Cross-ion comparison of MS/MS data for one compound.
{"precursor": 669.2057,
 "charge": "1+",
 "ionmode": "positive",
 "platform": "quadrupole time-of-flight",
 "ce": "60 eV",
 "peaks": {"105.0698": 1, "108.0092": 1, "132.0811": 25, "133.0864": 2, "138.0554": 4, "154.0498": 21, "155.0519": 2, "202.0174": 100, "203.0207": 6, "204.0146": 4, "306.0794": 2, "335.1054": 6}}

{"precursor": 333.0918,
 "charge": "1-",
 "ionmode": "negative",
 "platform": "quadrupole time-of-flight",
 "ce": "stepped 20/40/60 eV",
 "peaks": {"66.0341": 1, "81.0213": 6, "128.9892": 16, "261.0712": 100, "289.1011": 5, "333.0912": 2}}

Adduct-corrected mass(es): 334.0992 from 669.2057 as [2M+H]+; 334.0991 from 333.0918 as [M-H]-.
1. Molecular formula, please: C16H18N2O4S
2. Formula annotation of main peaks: from the [2M+H]+ precursor, 202.0174 C7H8NO4S+; 138.0554 C7H8NO2+; 132.0811 C9H10N+
3. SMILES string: CCn1cc(S(=O)(=O)N2CCc3ccccc3C2)cc1C(=O)O
4. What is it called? 1-ethyl-4-(1,2,3,4-tetrahydroisoquinoline-2-sulfonyl)-1H-pyrrole-2-carboxylic acid
